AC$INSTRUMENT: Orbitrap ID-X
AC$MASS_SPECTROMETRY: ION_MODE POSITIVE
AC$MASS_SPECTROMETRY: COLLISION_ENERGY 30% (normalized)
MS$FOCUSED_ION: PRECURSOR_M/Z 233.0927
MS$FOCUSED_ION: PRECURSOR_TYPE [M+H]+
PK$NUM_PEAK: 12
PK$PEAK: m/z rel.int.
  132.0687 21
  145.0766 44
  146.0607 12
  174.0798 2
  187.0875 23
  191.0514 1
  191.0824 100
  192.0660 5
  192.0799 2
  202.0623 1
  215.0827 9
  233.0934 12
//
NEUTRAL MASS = 232.0848
FRAGMENTS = 191.0824 C10H11N2O2+, 187.0875 C11H11N2O+, 145.0766 C9H9N2+
FORMULA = C12H12N2O3
RDBE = 8
SMILES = c1cc2c(NC(C)=O)cccc2n1CC(=O)O
